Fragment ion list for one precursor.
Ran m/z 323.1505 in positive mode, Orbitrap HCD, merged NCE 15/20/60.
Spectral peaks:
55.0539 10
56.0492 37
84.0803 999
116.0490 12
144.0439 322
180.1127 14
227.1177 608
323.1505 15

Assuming [M+H]+, what neutral mass results? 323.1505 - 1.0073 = 322.1432 Da.
How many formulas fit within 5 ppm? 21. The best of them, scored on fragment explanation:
C18H18N4O2 +0.8 ppm, 100%
C15H19FN4O3 -2.8 ppm, 100%
C10H22N6O4S +2.8 ppm, 99%
C13H19ClN8 +3.4 ppm, 84%
C16H23N2O3P -4.4 ppm, 99%
Rather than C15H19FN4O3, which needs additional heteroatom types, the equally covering C18H18N4O2 is selected (+0.8 ppm, RDBE 12).
Annotated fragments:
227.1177 C14H15N2O+, loss of C4H4N2O
144.0439 C9H6NO+, loss of C9H13N3O
84.0803 C5H10N+, loss of C13H9N3O2; tetrahydropyridinium (piperidine type)
56.0492 C3H6N+, loss of C15H13N3O2
Possible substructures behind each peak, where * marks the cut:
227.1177 *C1CCCN(C(=O)c2c[nH]c3ccccc23)C1
144.0439 *C(=O)c1c[nH]c2ccccc12
84.0803 *C1CCCN(*)C1
Compound: O=C(c1c[nH]c2ccccc12)N1CCCC(Oc2cccnn2)C1; Formula: C18H18N4O2
